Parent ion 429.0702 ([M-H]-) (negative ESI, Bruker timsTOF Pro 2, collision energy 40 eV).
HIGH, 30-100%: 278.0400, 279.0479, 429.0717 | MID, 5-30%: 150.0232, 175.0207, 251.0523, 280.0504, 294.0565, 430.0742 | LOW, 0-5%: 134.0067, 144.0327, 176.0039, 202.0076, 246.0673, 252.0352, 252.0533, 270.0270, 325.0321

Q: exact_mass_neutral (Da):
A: 430.0769
Q: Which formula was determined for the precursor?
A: C19H17N4O4S2-
Q: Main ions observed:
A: 278.0400 C15H8N3OS-, 150.0232 C4H8NO3S-, 134.0067 C7H4NS-
Q: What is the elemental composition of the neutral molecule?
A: C19H18N4O4S2
Q: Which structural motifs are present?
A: amide; sulfonamide; benzene ring; pyridine; morpholine; thiazole
Q: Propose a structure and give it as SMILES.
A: c1(NC(=O)c2cccc(S(=O)(=O)N3CCOCC3)c2)nc(-c2ccccn2)cs1
Q: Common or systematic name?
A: 3-(morpholine-4-sulfonyl)-N-[4-(pyridin-2-yl)-1,3-thiazol-2-yl]benzamide
